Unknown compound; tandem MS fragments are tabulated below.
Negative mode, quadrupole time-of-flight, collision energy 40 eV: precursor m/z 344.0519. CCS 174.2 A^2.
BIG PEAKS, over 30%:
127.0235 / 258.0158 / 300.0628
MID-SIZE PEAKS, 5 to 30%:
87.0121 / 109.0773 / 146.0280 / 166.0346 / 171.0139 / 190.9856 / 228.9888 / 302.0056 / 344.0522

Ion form [M-H]-; neutral M computed as 344.0519 + 1.0073 = 345.0592.
Taking C13H13F2N3O4S from the 105 candidates at 10 ppm (-0.9 ppm error, RDBE 8).
Which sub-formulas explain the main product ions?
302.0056 C10H6F2N3O4S-, loss of propene (C3H6)
300.0628 C12H12F2N3O2S-, loss of carbon dioxide (CO2)
258.0158 C9H6F2N3O2S-, loss of C4H6O2
190.9856 C6H3F2NO2S-, loss of C7H9N2O2
109.0773 C6H9N2-, loss of C7H3F2NO4S
Note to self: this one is CC(C)n1cc(S(=O)(=O)Nc2cc(F)c(C(=O)O)c(F)c2)cn1, C13H13F2N3O4S.
